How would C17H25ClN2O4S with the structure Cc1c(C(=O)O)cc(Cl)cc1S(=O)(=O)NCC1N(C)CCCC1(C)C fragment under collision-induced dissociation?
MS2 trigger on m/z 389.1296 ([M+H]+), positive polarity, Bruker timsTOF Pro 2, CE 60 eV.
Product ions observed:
strong (>30%): 126.129 [C8H16N+] 113.016 [C4H5N2S+]
medium (5-30%): 214.957 [C8H4ClO3S+] 169.006 [C8H6ClO2+] 141.011 133.029 [C8H5O2+] 111.105 [C7H13N+] 110.097 [C7H12N+] 98.097 [C6H12N+] 96.081 [C6H10N+] 77.040 [C6H5+]
Ion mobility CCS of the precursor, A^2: 190.9
